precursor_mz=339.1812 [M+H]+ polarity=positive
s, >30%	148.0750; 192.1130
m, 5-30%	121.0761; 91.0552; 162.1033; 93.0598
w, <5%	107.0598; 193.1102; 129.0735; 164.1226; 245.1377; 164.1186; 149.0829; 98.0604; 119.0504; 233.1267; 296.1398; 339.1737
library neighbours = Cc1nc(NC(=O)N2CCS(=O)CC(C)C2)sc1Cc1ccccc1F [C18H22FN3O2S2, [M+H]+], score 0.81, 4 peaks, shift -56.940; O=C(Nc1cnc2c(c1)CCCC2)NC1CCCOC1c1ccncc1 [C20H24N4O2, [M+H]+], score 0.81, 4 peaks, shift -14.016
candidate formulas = C11H26N6O4S (+0.9 ppm), C19H22N4O2 (-1.0 ppm), C14H25F3N4S (-3.8 ppm); 36 CHNOPSFCl formulas within 10 ppm
formula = C19H22N4O2
fragments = 192.1130 C10H14N3O+; 148.0750 C9H10NO+; 121.0761 C7H9N2+
diagnostic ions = 91.0552 = benzyl/tropylium
smiles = O=C(C1NCCOc2ccccc21)N1CCN(c2ccncc2)CC1
instrument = Bruker timsTOF Pro 2
collision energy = 40 eV
ccs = 276.4
